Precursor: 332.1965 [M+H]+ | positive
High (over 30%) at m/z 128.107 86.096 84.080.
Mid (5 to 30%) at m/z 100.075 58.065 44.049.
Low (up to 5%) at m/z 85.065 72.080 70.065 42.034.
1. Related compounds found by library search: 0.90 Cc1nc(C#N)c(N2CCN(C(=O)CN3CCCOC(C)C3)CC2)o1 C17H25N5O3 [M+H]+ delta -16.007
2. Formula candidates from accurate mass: C18H25N3O3 (-1.1 ppm), C13H26ClN7O (+1.5 ppm), C12H26N7O2P (+2.0 ppm); 14 CHNOPSFCl formulas within 5 ppm
3. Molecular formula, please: C18H25N3O3
4. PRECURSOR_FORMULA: C18H26N3O3+
5. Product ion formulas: 128.107 C7H14NO+; 86.096 C5H12N+; 84.080 C5H10N+
6. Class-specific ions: 70.065 = pyrrolinium (proline/pyrrolidine immonium)
7. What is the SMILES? c1(N2CCCC2=O)ccccc1NC(=O)CN1CCCOC(C)C1
8. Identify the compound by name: 2-(2-methyl-1,4-oxazepan-4-yl)-N-[2-(2-oxopyrrolidin-1-yl)phenyl]acetamide
9. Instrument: Orbitrap ID-X
10. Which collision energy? 60% (normalized)
